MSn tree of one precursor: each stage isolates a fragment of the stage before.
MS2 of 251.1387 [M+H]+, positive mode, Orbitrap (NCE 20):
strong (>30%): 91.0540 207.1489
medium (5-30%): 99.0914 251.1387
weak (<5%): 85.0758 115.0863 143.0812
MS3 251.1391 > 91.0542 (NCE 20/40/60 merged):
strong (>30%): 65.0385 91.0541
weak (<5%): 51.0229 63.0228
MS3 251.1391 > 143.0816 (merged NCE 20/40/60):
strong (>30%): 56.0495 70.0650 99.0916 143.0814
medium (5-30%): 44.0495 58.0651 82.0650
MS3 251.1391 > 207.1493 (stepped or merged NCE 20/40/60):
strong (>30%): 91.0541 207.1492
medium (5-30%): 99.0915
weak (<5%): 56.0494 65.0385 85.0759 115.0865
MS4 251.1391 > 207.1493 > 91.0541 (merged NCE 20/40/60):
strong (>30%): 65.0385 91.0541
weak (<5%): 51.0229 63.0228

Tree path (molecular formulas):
C13H19N2O3+ -(C6H12N2O3)-> C7H7+
C13H19N2O3+ -(C7H8O)-> C6H11N2O2+
C13H19N2O3+ -(CO2)-> C12H19N2O+ -(C5H12N2O)-> C7H7+
Anyone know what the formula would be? C13H18N2O3. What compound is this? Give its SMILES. O=C(OCc1ccccc1)N1CCNCC1CO.
